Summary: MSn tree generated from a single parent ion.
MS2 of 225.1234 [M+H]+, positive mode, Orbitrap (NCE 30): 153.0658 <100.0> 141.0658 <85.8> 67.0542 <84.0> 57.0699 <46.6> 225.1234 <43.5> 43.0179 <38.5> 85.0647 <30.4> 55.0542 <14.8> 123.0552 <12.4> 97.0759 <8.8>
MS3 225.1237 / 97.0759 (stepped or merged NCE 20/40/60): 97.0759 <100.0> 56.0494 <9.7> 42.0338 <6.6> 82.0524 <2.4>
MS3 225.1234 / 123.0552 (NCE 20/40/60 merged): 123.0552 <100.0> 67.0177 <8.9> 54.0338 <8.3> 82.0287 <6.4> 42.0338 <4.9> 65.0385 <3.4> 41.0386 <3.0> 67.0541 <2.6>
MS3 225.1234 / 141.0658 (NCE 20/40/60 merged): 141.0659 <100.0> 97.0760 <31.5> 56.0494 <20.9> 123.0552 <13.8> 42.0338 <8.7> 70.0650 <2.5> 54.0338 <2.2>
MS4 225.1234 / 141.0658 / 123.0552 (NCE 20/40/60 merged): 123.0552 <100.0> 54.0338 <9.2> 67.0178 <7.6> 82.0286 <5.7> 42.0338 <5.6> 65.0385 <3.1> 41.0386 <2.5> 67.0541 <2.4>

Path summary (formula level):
C11H17N2O3+, minus C6H8O3 gives C5H9N2+
C11H17N2O3+, minus C5H10O2 gives C6H7N2O+
C11H17N2O3+, minus C5H8O gives C6H9N2O2+, minus H2O gives C6H7N2O+
Q: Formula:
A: C11H16N2O3
Q: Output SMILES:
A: Cc1nn(C2CCOCC2)c(C)c1C(=O)O
